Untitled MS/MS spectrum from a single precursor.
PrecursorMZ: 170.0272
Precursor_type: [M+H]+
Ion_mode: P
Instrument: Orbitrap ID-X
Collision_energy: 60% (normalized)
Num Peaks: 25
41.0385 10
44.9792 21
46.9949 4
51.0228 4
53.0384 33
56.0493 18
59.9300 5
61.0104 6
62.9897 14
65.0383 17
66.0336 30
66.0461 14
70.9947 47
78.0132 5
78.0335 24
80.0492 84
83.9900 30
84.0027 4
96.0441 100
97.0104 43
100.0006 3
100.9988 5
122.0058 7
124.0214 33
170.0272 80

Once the [M+H]+ adduct is accounted for, M = 170.0272 - 1.0073 = 169.0199 Da.
2 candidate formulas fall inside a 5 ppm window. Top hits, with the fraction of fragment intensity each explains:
C5HF2N5 -0.5 ppm, 0%
C7H7NO2S +1.0 ppm, 98%
With C7H7NO2S, the peak at m/z 124.0214 becomes C6H6NS+; with C5HF2N5 it stays unassigned.
Consensus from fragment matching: C7H7NO2S (+1.0 ppm error, RDBE 5).
What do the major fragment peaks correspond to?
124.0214 C6H6NS+, loss of formic acid (or H2O + CO) (CH2O2)
122.0058 C6H4NS+, loss of CH4O2
83.9900 C3H2NS+, loss of C4H6O2
41.0385 C3H5+, loss of C4H3NO2S
Fragments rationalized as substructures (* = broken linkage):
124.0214 *c1nc2c(s1)CCC2
122.0058 *c1nc2c(s1)CCC2
Conclusion: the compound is O=C(O)c1nc2c(s1)CCC2, formula C7H7NO2S.
